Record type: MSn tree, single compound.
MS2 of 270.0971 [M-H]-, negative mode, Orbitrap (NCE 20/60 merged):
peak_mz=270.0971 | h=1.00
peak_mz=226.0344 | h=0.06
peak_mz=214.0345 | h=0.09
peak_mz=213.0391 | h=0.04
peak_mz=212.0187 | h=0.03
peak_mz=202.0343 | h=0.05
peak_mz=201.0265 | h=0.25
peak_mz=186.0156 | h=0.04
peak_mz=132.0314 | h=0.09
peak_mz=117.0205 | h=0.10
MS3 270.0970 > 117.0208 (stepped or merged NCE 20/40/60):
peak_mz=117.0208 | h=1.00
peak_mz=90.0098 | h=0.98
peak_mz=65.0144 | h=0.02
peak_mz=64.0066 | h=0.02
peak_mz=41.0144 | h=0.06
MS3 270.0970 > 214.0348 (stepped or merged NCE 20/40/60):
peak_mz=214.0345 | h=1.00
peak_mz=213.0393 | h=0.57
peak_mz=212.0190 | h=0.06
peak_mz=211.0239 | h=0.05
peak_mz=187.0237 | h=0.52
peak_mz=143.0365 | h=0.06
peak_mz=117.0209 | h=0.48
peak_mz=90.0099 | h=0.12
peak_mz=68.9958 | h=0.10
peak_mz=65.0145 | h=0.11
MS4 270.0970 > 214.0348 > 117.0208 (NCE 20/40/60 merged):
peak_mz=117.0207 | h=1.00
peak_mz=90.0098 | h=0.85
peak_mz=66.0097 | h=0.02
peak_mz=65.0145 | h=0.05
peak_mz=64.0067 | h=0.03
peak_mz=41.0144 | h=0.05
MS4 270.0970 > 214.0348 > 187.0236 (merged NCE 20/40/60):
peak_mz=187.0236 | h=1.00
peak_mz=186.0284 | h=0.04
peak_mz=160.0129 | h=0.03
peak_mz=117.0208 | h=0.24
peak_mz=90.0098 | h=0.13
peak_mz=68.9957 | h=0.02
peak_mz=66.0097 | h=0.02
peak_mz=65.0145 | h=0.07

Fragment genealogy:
C11H11F3N5- -(C6H10F3N)-> C5HN4-
C11H11F3N5- -(C4H8)-> C7H3F3N5- -(C2H2F3N)-> C5HN4-
C11H11F3N5- -(C4H8)-> C7H3F3N5- -(CHN)-> C6H2F3N4-
- Determine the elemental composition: C11H12F3N5
- Putative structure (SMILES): FC(F)(F)c1nc(N2CCCCC2)c2[nH]cnc2n1
